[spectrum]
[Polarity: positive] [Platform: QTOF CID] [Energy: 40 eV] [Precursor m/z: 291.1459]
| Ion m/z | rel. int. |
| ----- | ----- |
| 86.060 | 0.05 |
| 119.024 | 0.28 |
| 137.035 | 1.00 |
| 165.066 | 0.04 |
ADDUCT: [M+H]+
FORMULA: C14H18N4O3
SMILES: CCOc1ccc(NC(=O)N(C)c2c(C)noc2C)cn1
